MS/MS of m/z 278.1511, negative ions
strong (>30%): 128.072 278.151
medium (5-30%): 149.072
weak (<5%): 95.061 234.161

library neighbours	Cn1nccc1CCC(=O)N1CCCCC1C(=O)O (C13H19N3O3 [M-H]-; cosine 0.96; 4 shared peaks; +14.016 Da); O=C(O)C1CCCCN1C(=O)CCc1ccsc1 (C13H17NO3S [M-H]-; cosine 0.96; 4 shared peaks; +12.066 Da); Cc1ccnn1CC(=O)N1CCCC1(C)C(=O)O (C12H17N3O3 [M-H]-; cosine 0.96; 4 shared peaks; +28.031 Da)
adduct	[M-H]-
formula	C14H21N3O3
groups	carboxylic acid; amide; piperidine; pyrazole
smiles	Cc1nn(C)cc1CCC(=O)N1CCCCC1C(=O)O
instrument	Bruker timsTOF Pro 2
collision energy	20 eV
ccs	178.1
